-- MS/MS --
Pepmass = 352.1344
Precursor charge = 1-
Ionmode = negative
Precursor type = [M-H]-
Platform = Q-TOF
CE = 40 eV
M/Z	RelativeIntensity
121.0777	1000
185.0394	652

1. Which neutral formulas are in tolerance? C17H19N7S (-1.7 ppm), C16H23N3O4S (+2.1 ppm), C14H26ClFN3O2P (-5.2 ppm), C14H22F3N3O2S (+9.0 ppm); 65 CHNOPSFCl formulas within 10 ppm
2. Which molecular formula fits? C16H23N3O4S
3. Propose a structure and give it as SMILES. CN(C)c1ccc(S(=O)(=O)N2C(C(=O)O)CC3CCCCC32)cn1
